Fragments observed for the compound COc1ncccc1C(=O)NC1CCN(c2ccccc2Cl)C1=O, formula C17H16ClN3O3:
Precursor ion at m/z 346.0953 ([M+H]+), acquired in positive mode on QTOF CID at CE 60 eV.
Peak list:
0-5%	93.021 111.000 [C6H4Cl+]
5-30%	80.050 [C5H6N+] 106.029 [C6H4NO+] 108.045 [C6H6NO+] 130.066 [C9H8N+] 138.011 [C7H5ClN+] 140.027 [C7H7ClN+]
30-100%	78.034 [C5H4N+] 136.040 [C7H6NO2+]
Collision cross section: 176.7
